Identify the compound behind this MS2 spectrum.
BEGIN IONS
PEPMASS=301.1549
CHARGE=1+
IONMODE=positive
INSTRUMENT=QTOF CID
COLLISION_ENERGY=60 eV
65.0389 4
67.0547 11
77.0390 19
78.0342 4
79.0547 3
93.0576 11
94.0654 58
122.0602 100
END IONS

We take [M+H]+, so the intact neutral weighs 301.1549 - 1.0073 = 300.1476 Da.
formula_candidates=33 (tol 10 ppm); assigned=C17H20N2O3; error=+0.8 ppm; rdbe=9
MS2 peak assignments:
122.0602 C7H8NO+, loss of C10H13NO2
94.0654 C6H8N+, loss of C11H13NO3
93.0576 C6H7N+, loss of C11H14NO3
78.0342 C5H4N+, loss of C12H17NO3
77.0390 C6H5+, loss of C11H16N2O3; phenyl
65.0389 C5H5+, loss of C12H16N2O3
Which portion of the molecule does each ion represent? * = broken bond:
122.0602 *C(=O)c1[nH]c(C)cc1C
94.0654 *c1[nH]c(C)cc1C
93.0576 *c1[nH]c(C)cc1C
77.0390 *c1ccccc1
Conclusion: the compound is CCOC(=O)C(NC(=O)c1[nH]c(C)cc1C)c1ccccc1, formula C17H20N2O3.
